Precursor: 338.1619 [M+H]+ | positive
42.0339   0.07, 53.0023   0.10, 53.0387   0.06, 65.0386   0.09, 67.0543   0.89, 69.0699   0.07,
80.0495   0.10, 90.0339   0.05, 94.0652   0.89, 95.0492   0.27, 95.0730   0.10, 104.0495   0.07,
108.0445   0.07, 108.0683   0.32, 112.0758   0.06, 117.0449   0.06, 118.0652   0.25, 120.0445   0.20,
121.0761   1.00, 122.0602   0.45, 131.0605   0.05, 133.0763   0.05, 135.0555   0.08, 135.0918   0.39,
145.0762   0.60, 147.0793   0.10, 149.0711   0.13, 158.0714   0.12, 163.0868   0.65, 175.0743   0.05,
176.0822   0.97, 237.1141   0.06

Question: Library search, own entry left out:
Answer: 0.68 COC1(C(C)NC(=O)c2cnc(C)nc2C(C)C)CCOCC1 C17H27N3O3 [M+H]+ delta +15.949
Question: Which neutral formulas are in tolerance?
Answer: C18H19N5O2 (+2.2 ppm), C17H24ClN3O2 (-3.2 ppm), C13H20ClN9 (+4.8 ppm); 20 CHNOPSFCl formulas within 5 ppm
Question: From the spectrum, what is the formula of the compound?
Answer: C18H19N5O2
Question: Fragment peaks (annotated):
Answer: 176.0822 C9H10N3O+; 121.0761 C7H9N2+; 67.0543 C5H7+
Question: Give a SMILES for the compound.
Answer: Cc1ncc(C(=O)Oc2ccc(-c3ncn(C)n3)cc2)c(C(C)C)n1
Question: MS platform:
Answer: Orbitrap ID-X
Question: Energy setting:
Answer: NCE 60
